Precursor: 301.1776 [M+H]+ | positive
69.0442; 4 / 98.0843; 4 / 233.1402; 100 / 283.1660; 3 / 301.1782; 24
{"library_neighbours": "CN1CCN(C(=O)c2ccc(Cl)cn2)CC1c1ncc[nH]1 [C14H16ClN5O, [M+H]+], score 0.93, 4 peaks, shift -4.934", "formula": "C15H20N6O", "fragments": "283.1660 C15H19N6+, 233.1402 C12H17N4O+, 98.0843 C5H10N2+, 69.0442 C3H5N2+", "neutral_losses": "H2O (water) to 283.1660", "groups": "amide; tertiary amine; piperazine; imidazole; pyrimidine", "smiles": "Cc1cc(C(=O)N2CCN(C)C(c3ncc[nH]3)C2)nc(C)n1", "instrument": "Bruker timsTOF Pro 2", "collision_energy": "20 eV", "ccs": "169.0"}
